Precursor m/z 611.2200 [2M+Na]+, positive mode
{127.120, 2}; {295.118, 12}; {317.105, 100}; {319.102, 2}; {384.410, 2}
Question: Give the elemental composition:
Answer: C13H18N4O2S
Question: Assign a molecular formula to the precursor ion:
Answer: C26H36N8NaO4S2+
Question: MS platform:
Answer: Bruker timsTOF Pro 2
Question: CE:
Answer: 20 eV
Question: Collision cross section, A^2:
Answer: 234.9
